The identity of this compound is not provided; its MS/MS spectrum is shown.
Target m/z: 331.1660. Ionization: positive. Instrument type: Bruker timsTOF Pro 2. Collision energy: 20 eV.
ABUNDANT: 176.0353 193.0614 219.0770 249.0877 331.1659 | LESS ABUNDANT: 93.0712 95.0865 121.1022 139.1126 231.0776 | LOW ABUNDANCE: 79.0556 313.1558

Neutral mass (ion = [M+H]+): 331.1660 - 1.0073 = 330.1587 Da.
Against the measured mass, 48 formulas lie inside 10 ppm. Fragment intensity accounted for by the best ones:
C11H22N8O2S +0.2 ppm, 100%
C18H22N2O4 +2.3 ppm, 100%
C13H23ClN6O2 +4.9 ppm, 100%
Coverage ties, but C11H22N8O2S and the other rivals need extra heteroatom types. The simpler C18H22N2O4 is right (+2.3 ppm; RDBE 9).
Fragment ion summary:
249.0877 C12H13N2O4+, loss of C6H10
231.0776 C12H11N2O3+, loss of C6H12O
219.0770 C11H11N2O3+, loss of C7H12O
193.0614 C9H9N2O3+, loss of C9H14O
176.0353 C9H6NO3+, loss of C9H17NO
139.1126 C9H15O+, loss of C9H8N2O3
121.1022 C9H13+, loss of C9H10N2O4
Likely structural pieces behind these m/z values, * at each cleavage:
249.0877 *OCCC(*)NC(=O)c1cccc2c1oc(=O)n2C
193.0614 *NC(=O)c1cccc2c1oc(=O)n2C
176.0353 *C(=O)c1cccc2c1oc(=O)n2C
139.1126 *C1CCOC2(CCCC2)C1
The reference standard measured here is 3-methyl-N-{6-oxaspiro[4.5]decan-9-yl}-2-oxo-2,3-dihydro-1,3-benzoxazole-7-carboxamide, C18H22N2O4, Cn1c(=O)oc2c(C(=O)NC3CCOC4(CCCC4)C3)cccc21.
Closely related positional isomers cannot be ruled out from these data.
